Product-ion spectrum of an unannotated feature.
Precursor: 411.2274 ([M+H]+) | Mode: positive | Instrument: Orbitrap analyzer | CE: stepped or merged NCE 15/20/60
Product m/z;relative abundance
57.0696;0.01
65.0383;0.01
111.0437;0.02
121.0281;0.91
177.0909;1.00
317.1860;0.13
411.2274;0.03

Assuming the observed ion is [M+H]+, M is 411.2274 - 1.0073 = 410.2201 Da.
Searched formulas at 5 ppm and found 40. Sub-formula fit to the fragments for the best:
C19H31ClN6O2 +1.0 ppm, 100%
C24H30N2O4 -1.1 ppm, 100%
C18H31N6O3P +1.5 ppm, 100%
C17H27FN8O3 +2.7 ppm, 100%
C17H30N8O2S -2.7 ppm, 100%
Rather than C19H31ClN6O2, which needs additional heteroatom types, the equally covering C24H30N2O4 is selected (-1.1 ppm, RDBE 11).
Working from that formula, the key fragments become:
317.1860 C18H25N2O3+, loss of C6H6O
177.0909 C11H13O2+, loss of C13H18N2O2
121.0281 C7H5O2+, loss of C17H26N2O2
Record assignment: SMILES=CCCCOc1ccc(C(=O)NCC2CCN(C(=O)Oc3ccccc3)CC2)cc1; formula=C24H30N2O4
